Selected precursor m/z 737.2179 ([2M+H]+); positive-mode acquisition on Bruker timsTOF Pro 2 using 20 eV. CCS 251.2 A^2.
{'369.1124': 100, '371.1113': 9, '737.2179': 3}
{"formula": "C16H20N2O6S"}
